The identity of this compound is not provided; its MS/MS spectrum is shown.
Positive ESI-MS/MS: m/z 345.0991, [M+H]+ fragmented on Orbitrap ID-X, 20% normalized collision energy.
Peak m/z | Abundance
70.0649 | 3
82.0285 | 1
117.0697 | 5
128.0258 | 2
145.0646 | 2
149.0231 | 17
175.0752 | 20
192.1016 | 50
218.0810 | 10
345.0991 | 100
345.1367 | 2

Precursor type [M+H]+; M(neutral) = 345.0991 - 1.0073 = 344.0918 Da.
Within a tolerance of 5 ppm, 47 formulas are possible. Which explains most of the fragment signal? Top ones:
C13H18Cl2N6O -0.3 ppm, 100%
C16H13FN4O4 -0.8 ppm, 100%
C17H17N2O4P -2.2 ppm, 100%
C18H17ClN2O3 -2.8 ppm, 100%
C13H14F2N4O5 -4.1 ppm, 100%
Explained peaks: C18H17ClN2O3 ties C13H18Cl2N6O. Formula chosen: C18H17ClN2O3 (-2.8 ppm, RDBE 11).
Can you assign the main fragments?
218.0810 C12H12NO3+, loss of C6H6ClN
192.1016 C11H14NO2+, loss of C7H4ClNO
175.0752 C11H11O2+, loss of C7H7ClN2O
117.0697 C9H9+, loss of C9H9ClN2O3
Fragment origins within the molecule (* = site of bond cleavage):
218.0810 *C(=O)N1CCC(c2ccc3c(c2)OCO3)C1
192.1016 *N1CCC(c2ccc3c(c2)OCO3)C1
175.0752 *CCC(C*)c1ccc2c(c1)OCO2
Answer: C18H17ClN2O3, O=C(Nc1ccccc1Cl)N1CCC(c2ccc3c(c2)OCO3)C1
